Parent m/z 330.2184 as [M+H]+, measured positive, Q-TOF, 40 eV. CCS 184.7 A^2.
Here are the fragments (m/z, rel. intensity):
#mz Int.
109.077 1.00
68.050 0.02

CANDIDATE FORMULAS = C11H29ClFN7O (+1.5 ppm), C19H27N3O2 (+2.4 ppm), C9H28FN9OS (-3.1 ppm), C18H32ClNO2 (-3.1 ppm), C24H27N (-9.8 ppm); 20 CHNOPSFCl formulas within 10 ppm
FORMULA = C19H27N3O2
PRECURSOR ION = C19H28N3O2+
FRAGMENTS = 109.077 C6H9N2+
SMILES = COc1ccccc1COC1CCN(Cc2cn(C)nc2C)CC1
NAME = 1-[(1,3-dimethyl-1H-pyrazol-4-yl)methyl]-4-[(2-methoxyphenyl)methoxy]piperidine
